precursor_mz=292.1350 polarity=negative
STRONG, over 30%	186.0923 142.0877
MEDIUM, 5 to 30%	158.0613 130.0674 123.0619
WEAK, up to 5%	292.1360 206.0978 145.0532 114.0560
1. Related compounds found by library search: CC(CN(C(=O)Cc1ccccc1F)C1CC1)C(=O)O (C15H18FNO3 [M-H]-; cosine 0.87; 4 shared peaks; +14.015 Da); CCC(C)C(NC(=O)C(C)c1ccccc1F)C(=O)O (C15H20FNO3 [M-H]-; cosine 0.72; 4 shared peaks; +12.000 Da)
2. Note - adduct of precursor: [M-H]-
3. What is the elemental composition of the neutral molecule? C16H20FNO3
4. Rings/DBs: 7
5. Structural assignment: CC(CN(C(=O)C(C)c1ccccc1F)C1CC1)C(=O)O
6. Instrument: Bruker timsTOF Pro 2
7. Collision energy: 20/40/60 eV combined
8. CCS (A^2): 178.6
